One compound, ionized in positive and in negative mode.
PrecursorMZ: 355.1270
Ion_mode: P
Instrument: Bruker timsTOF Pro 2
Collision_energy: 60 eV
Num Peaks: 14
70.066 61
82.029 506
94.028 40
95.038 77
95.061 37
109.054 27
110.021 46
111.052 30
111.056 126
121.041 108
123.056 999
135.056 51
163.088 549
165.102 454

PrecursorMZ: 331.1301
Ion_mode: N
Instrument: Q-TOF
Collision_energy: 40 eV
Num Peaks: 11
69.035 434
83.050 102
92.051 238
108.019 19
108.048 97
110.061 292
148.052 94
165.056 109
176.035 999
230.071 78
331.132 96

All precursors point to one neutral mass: 332.1378 from 355.1270 as [M+Na]+; 332.1374 from 331.1301 as [M-H]-.
FORMULA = C17H20N2O5
FRAGMENTS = from the [M+Na]+ precursor, 123.056 C6H7N2O+, 121.041 C6H5N2O+, 111.056 C5H7N2O+, 95.038 C5H5NO+, 82.029 C4H4NO+
SMILES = COC(=O)c1cc(CNC(=O)Cc2c(C)noc2C)ccc1OC
NAME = methyl 5-{[2-(3,5-dimethyl-1,2-oxazol-4-yl)acetamido]methyl}-2-methoxybenzoate
